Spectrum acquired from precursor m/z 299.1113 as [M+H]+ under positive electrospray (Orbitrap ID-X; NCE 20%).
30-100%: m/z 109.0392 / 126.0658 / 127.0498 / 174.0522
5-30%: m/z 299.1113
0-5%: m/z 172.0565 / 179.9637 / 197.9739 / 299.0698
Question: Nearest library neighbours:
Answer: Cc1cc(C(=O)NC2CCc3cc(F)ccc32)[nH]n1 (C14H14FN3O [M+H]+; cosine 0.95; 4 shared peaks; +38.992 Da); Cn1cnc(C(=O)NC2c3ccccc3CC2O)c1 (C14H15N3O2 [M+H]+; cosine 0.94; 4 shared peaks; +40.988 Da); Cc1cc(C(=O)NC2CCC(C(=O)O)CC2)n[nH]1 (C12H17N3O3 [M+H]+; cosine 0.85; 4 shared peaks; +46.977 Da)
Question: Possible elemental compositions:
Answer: C13H13F3N4O (-0.4 ppm), C8H19FN6OS2 (-1.9 ppm), C18H18O2S (+4.3 ppm); 20 CHNOPSFCl formulas within 5 ppm
Question: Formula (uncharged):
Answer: C13H13F3N4O
Question: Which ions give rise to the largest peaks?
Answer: 174.0522 C8H7F3N+; 126.0658 C5H8N3O+; 109.0392 C5H5N2O+
Question: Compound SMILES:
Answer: Cc1cc(C(=O)NC(C)c2ccc(C(F)(F)F)nc2)n[nH]1
